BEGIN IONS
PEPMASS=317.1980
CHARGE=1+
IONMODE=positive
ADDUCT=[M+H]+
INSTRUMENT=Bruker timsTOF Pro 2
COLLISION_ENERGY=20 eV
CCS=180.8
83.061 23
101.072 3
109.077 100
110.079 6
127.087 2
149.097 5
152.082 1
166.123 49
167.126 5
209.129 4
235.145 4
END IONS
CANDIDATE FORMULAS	C10H24N10S (+0.4 ppm), C9H26ClFN8O (+1.6 ppm), C17H24N4O2 (+2.5 ppm), C14H28ClF3N2 (+4.5 ppm), C12H25ClN8 (+5.2 ppm); 18 CHNOPSFCl formulas within 10 ppm
FORMULA	C17H24N4O2
FRAGMENTS	235.145 C13H19N2O2+; 166.123 C10H16NO+; 149.097 C10H13O+; 109.077 C6H9N2+; 83.061 C4H7N2+
SMILES	Cc1ccc(OCC(C)NC(=O)NC(C)c2cnn(C)c2)cc1
NAME	3-[1-(1-methyl-1H-pyrazol-4-yl)ethyl]-1-[1-(4-methylphenoxy)propan-2-yl]urea
